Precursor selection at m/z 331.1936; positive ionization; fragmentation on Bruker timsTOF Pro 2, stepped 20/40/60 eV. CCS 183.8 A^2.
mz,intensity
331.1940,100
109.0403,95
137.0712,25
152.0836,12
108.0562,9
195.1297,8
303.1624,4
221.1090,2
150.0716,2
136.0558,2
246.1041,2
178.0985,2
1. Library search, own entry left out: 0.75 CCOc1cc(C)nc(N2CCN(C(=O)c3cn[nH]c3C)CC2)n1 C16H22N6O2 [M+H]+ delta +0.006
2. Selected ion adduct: [M+H]+
3. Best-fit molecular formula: C18H23FN4O
4. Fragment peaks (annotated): 303.1624 C16H20FN4O+; 195.1297 C11H16FN2+; 152.0836 C7H10N3O+; 137.0712 C7H9N2O+; 109.0403 C5H5N2O+
5. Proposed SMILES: CCn1nc(C)cc1C(=O)N1CCN(c2cccc(F)c2)CC1C
